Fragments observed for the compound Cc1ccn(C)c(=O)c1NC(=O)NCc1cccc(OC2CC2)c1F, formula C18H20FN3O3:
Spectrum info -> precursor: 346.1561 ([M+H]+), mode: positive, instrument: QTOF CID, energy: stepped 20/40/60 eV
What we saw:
182.0978 38
165.0668 545
139.0870 999
137.0716 92
124.0635 56
109.0763 85
96.0683 25
94.0653 33
82.0651 27
